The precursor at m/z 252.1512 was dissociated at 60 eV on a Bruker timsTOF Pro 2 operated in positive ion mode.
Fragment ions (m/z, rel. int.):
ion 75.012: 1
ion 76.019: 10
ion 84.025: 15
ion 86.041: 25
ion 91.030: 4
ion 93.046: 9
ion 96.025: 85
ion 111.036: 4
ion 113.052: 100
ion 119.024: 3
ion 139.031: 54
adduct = [M+H]+
precursor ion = C13H19FN3O+
formula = C13H18FN3O
groups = urea; pyridine; aryl fluoride
smiles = C1CCCC(NC(=O)Nc2cncc(F)c2)CC1
